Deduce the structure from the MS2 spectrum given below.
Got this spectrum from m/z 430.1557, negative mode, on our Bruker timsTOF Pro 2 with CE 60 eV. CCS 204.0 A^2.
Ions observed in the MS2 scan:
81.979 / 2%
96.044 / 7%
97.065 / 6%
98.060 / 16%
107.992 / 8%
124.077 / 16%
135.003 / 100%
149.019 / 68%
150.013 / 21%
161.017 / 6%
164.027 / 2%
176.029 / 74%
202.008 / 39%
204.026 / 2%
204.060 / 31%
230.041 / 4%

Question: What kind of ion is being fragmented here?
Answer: [M+HCOO]-
Question: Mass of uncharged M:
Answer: 385.1572
Question: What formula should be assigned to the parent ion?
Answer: C20H24N5O4S-
Question: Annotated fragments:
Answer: 176.029 C8H6N3S-, 149.019 C7H5N2S-, 135.003 C6H3N2S-
Question: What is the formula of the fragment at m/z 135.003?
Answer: C6H3N2S-
Question: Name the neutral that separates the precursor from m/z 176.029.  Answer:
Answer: C12H18N2O4
Question: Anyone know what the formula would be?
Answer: C19H23N5O2S
Question: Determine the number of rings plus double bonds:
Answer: 11
Question: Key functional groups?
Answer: amide, pyrrolidine, thiophene, pyrimidine
Question: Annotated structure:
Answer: C1CCC1C(=O)NC1CN(C(=O)C2CCCN2c2ncnc3sccc23)C1
